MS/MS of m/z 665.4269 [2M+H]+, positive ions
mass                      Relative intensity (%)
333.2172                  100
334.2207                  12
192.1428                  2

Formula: C19H28N2O3
Fragments: 333.2172 C19H29N2O3+
Instrument: Bruker timsTOF Pro 2
Collision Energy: 40 eV
Ccs: 271.5
